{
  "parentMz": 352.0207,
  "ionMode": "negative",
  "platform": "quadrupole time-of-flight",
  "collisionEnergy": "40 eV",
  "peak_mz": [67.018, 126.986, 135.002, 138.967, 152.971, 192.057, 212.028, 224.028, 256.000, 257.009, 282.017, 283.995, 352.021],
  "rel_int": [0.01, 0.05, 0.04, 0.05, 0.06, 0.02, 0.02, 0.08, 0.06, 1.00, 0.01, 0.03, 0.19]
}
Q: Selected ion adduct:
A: [M-H]-
Q: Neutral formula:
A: C17H11N3O2S2
Q: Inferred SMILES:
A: O=C(Nc1sc(-c2cccnc2)nc1-c1cccs1)c1ccco1
